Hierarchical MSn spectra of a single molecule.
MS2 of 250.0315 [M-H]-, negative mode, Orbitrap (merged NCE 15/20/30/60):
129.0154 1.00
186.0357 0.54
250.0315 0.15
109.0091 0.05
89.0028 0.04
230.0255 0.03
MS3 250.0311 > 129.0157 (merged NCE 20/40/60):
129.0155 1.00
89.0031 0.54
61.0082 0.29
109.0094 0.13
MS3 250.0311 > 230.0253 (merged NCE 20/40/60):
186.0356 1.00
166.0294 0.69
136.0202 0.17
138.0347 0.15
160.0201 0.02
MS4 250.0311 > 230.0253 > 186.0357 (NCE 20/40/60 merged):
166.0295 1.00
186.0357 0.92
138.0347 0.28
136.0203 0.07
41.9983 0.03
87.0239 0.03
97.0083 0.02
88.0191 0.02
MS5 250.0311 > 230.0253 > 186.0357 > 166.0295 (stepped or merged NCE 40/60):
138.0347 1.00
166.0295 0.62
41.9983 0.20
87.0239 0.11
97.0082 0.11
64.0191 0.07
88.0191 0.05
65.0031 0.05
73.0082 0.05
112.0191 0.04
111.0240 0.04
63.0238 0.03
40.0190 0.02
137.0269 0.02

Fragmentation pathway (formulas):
C12H6F2NO3- -(C6H3NO2)-> C6H3F2O-
C12H6F2NO3- -(FH)-> C12H5FNO3- -(CO2)-> C11H5FNO- -(FH)-> C11H4NO-
Question: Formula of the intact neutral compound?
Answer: C12H7F2NO3
Question: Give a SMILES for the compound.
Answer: O=C(O)c1ccnc(Oc2ccc(F)cc2F)c1
